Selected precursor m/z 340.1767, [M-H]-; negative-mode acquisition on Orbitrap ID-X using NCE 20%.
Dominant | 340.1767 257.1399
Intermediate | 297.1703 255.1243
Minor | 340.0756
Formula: C18H23N5O2
Smiles: O=C(NC1CC1)c1[nH]ncc1NC(=O)c1cc(C)c(CNC)c(C)c1
